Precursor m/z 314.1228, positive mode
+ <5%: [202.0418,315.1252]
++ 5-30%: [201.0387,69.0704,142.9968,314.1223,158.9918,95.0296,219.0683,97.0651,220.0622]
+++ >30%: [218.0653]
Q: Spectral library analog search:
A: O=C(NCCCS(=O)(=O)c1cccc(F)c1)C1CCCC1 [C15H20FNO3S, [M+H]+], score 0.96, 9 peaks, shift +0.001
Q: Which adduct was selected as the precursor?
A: [M+H]+
Q: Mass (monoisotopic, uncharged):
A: 313.1148
Q: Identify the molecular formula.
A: C15H20FNO3S
Q: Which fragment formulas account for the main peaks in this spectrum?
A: 218.0653 C9H13FNO2S+; 201.0387 C9H10FO2S+; 69.0704 C5H9+
Q: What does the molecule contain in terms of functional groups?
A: amide, sulfone, benzene ring, aryl fluoride
Q: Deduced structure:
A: S(=O)(=O)(CCCNC(=O)C1CCCC1)c1ccccc1F
Q: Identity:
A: N-[3-(2-fluorobenzenesulfonyl)propyl]cyclopentanecarboxamide
Q: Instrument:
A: Bruker timsTOF Pro 2
Q: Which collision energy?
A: stepped 20/40/60 eV
Q: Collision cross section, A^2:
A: 169.9
